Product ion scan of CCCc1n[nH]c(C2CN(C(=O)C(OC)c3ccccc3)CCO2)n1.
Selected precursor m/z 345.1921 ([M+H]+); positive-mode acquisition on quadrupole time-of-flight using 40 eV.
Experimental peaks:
285.1715:100 214.1344:32 202.0870:15 195.1238:6 194.1168:7 179.1294:13 174.0920:72 153.1141:9 138.1030:80 132.0812:7 126.1027:6 121.0650:19 112.0872:7 105.0702:9 104.0497:15 91.0543:27
